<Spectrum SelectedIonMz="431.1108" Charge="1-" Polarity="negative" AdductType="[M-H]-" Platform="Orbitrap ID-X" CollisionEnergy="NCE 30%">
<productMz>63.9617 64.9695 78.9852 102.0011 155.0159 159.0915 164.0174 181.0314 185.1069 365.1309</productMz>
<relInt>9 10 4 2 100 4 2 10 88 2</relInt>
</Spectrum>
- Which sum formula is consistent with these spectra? C21H24N2O4S2
- Structural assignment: Cc1ccc(S(=O)(=O)C2CS(=O)(=O)CC2NCCc2c[nH]c3ccccc23)cc1
